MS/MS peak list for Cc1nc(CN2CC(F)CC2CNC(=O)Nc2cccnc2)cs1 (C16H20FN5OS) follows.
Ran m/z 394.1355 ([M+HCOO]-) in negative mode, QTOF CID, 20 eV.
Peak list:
93.045[692](C5H5N2-) 254.076[179] 254.104[24] 348.131[1000](C16H19FN5OS-) 349.129[70] 394.136[25]
CCS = 193.3
